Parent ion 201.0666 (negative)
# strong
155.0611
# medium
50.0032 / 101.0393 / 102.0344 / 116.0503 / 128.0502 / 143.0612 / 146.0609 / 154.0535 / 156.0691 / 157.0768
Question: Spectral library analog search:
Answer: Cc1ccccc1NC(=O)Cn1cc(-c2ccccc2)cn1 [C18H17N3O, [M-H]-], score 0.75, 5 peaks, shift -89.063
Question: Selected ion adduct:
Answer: [M-H]-
Question: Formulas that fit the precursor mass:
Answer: C8H14ClF3 (+1.3 ppm), C11H10N2O2 (-1.7 ppm), C6H11ClN6 (+2.5 ppm); 4 CHNOPSFCl formulas within 5 ppm
Question: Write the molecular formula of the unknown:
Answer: C11H10N2O2
Question: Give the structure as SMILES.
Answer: n1(CC(=O)O)cncc1-c1ccccc1
Question: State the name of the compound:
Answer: 2-(5-phenyl-1H-imidazol-1-yl)acetic acid
Question: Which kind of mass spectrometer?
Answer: Orbitrap ID-X
Question: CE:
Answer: NCE 60
